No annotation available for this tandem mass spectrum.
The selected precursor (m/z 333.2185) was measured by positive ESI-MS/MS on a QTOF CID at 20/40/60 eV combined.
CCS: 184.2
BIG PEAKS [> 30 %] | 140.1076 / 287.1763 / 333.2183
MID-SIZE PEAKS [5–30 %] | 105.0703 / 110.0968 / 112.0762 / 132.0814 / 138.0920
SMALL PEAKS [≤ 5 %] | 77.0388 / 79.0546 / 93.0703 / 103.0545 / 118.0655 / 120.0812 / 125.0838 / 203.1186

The [M+H]+ assignment implies a neutral mass of 333.2185 - 1.0073 = 332.2112 Da.
Candidate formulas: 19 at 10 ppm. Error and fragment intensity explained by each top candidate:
C12H28N8OS +1.6 ppm, 91%
C19H28N2O3 +3.7 ppm, 100%
C13H29N6O2P +6.8 ppm, 91%
The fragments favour C19H28N2O3 (+3.7 ppm; RDBE 7).
Which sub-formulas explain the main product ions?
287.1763 C17H23N2O2+, loss of ethanol (C2H6O)
140.1076 C8H14NO+, loss of C11H15NO2
138.0920 C8H12NO+, loss of C11H17NO2
132.0814 C9H10N+, loss of C10H19NO3
105.0703 C8H9+, loss of C11H20N2O3
Which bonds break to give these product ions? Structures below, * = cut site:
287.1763 *Cc1ccccc1CNC(=O)CN1CCOC2(CCC2)C1
140.1076 *CN1CCOC2(CCC2)C1
138.0920 *CN1CCOC2(CCC2)C1
105.0703 *Cc1ccccc1C*
So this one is N-{[2-(ethoxymethyl)phenyl]methyl}-2-{5-oxa-8-azaspiro[3.5]nonan-8-yl}acetamide, C19H28N2O3, with SMILES C(=O)(CN1CCOC2(CCC2)C1)NCc1ccccc1COCC.
